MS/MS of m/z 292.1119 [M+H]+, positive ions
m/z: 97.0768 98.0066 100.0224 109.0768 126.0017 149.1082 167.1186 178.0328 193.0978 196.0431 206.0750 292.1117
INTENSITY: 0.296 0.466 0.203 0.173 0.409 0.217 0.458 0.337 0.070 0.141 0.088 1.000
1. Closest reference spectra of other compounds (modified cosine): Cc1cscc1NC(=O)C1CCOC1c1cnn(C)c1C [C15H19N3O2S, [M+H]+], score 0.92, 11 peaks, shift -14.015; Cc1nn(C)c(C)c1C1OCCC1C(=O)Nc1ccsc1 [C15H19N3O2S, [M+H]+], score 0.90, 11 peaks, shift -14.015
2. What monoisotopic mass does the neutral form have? 291.1041
3. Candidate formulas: C14H17N3O2S (+1.6 ppm), C9H18ClN7S (+4.6 ppm), C6H13F4N7O2 (-7.1 ppm), C6H16ClF2N7O2 (+8.3 ppm); 36 CHNOPSFCl formulas within 10 ppm
4. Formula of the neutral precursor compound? C14H17N3O2S
5. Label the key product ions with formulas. 178.0328 C9H8NOS+; 167.1186 C9H15N2O+; 149.1082 C9H13N2+; 126.0017 C5H4NOS+; 109.0768 C6H9N2+; 100.0224 C4H6NS+; 98.0066 C4H4NS+; 97.0768 C5H9N2+
6. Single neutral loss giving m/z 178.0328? C5H10N2O
7. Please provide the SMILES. Cc1c(C2OCCC2C(=O)Nc2ccsc2)cnn1C
8. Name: (2S,3S)-2-(1,5-dimethyl-1H-pyrazol-4-yl)-N-(thiophen-3-yl)oxolane-3-carboxamide
9. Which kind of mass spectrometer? Bruker timsTOF Pro 2
10. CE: 20/40/60 eV combined
11. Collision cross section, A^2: 172.3
